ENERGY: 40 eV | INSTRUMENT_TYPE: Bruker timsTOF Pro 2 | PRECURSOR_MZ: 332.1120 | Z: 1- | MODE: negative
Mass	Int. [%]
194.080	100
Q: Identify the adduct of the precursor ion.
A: [M-H]-
Q: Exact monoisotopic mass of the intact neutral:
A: 333.1188
Q: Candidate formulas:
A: C15H18F3NO4 (+1.5 ppm), C14H24NO4PS (+8.7 ppm), C10H16F5N5O2 (-9.4 ppm); 62 CHNOPSFCl formulas within 10 ppm
Q: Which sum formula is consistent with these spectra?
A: C15H18F3NO4
Q: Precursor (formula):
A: C15H17F3NO4-
Q: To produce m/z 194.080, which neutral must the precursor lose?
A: C7H6O3
Q: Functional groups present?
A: carboxylic acid; amide; furan; trifluoromethyl
Q: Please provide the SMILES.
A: Cc1cc(CNC(=O)C2CCCC(C(F)(F)F)C2)oc1C(=O)O
Q: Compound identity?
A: 3-methyl-5-({[3-(trifluoromethyl)cyclohexyl]formamido}methyl)furan-2-carboxylic acid
